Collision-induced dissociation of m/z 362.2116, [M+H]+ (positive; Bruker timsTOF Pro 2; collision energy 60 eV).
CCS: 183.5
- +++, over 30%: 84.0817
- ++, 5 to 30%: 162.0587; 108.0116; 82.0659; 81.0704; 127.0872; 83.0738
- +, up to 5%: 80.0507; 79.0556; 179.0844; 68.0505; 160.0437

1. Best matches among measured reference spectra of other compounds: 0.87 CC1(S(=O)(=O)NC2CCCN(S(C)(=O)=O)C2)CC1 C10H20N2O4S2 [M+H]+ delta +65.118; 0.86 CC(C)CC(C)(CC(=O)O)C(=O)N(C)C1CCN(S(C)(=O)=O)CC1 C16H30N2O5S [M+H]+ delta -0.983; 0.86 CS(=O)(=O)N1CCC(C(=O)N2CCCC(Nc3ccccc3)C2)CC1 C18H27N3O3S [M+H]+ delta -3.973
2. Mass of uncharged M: 361.2035
3. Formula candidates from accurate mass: C16H31N3O4S (+2.2 ppm), C18H29F2NO4 (-5.9 ppm), C21H31NO2S (-8.9 ppm); 35 CHNOPSFCl formulas within 10 ppm
4. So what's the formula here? C16H31N3O4S
5. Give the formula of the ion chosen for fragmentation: C16H32N3O4S+
6. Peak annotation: 162.0587 C6H12NO2S+, 108.0116 C2H6NO2S+, 84.0817 C5H10N+
7. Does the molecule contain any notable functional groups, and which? sulfonamide, urea, pyrrolidine
8. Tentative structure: CC(C)CC1CC(NC(=O)NCC2CCN(S(C)(=O)=O)C2)CCO1
